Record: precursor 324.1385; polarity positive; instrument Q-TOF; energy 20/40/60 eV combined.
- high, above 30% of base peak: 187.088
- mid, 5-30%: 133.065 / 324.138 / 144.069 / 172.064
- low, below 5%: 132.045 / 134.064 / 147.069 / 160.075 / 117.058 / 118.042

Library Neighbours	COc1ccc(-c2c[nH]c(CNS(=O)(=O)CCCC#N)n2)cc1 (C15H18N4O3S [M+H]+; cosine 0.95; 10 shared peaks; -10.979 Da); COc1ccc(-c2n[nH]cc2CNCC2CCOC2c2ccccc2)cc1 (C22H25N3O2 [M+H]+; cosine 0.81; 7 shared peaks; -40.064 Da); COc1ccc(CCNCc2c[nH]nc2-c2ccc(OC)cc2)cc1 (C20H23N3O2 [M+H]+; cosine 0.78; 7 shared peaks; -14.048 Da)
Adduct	[M+H]+
Neutral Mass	323.1304
Candidate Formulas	C15H21N3O3S (+2.7 ppm), C12H25N3O3S2 (-7.8 ppm), C15H24ClF2NS (+8.1 ppm), C12H22F5NOS (-9.3 ppm), C20H21NOS (-9.8 ppm); 42 CHNOPSFCl formulas within 10 ppm
Formula	C15H21N3O3S
Precursor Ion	C15H22N3O3S+
Fragments	187.088 C11H11N2O+, 172.064 C10H8N2O+, 144.069 C9H8N2+, 134.064 C5H12NOS+
Smiles	CCCCS(=O)(=O)NCc1nc(-c2ccc(OC)cc2)c[nH]1
